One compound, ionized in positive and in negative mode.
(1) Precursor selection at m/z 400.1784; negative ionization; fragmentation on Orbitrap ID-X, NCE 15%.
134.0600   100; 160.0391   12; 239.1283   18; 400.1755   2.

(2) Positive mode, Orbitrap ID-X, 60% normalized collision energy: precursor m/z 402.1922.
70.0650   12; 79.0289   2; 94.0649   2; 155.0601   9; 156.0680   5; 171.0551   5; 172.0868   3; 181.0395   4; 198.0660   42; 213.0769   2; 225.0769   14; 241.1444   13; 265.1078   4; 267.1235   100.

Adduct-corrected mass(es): 401.1857 from 400.1784 as [M-H]-, 401.1849 from 402.1922 as [M+H]+.
Formula	C23H23N5O2
Fragments	from the [M+H]+ precursor, 267.1235 C15H15N4O+, 241.1444 C14H17N4+, 225.0769 C12H9N4O+, 198.0660 C11H8N3O+, 70.0650 C4H8N+
Smiles	CC(=O)c1cccc(NC(=O)Nc2cccc(-c3ccc(N4CCCC4)nn3)c2)c1
Name	3-(3-ACETYLPHENYL)-1-{3-[6-(PYRROLIDIN-1-YL)PYRIDAZIN-3-YL]PHENYL}UREA
